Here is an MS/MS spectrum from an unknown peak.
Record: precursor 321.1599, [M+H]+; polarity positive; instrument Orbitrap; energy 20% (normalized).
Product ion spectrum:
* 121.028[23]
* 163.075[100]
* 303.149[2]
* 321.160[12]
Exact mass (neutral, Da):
320.1525
Which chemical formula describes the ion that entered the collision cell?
C20H21N2O2+
Which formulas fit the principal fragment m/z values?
163.075 C10H11O2+; 121.028 C7H5O2+
State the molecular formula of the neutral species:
C20H20N2O2
Calc. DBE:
12
Molecule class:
Organoheterocyclic compounds / Quinolines and derivatives
Proposed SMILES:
Cc1ccc2cccc(NC(=O)c3ccc(OC(C)C)cc3)c2n1
